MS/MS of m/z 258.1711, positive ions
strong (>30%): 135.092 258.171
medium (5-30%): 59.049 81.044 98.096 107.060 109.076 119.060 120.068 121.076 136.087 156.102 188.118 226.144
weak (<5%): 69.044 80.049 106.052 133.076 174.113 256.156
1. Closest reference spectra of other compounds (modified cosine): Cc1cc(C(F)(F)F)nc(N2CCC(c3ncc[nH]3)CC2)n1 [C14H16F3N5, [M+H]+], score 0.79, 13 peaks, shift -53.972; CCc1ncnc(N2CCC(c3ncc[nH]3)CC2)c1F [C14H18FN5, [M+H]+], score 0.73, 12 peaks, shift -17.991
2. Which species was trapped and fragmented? [M+H]+
3. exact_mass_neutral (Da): 257.1640
4. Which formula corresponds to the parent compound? C14H19N5
5. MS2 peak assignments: 188.118 C11H14N3+, 136.087 C7H10N3+, 135.092 C8H11N2+, 121.076 C7H9N2+, 120.068 C7H8N2+, 119.060 C7H7N2+, 107.060 C6H7N2+, 81.044 C4H5N2+
6. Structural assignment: Cc1cnc(C)c(N2CCC(c3ncc[nH]3)CC2)n1
7. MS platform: Orbitrap ID-X
8. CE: merged NCE 20/30/45/60
